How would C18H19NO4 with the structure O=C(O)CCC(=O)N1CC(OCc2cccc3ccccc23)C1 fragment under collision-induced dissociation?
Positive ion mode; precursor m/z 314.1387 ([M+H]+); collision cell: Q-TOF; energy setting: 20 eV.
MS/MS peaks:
    112.039 Th, 3
    141.070 Th, 100
    155.086 Th, 9
    167.086 Th, 48
    179.086 Th, 16
    197.098 Th, 4
    296.129 Th, 19
    314.139 Th, 6
CCS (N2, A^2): 172.9
